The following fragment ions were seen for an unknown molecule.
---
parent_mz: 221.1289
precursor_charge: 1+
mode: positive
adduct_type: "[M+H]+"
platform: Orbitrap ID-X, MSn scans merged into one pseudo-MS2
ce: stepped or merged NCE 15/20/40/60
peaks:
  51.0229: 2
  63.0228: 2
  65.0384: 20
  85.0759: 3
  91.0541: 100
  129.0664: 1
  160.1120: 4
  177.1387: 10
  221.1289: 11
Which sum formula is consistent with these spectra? C12H16N2O2
Molecular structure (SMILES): c1(COC(=O)N2CCC(N)C2)ccccc1
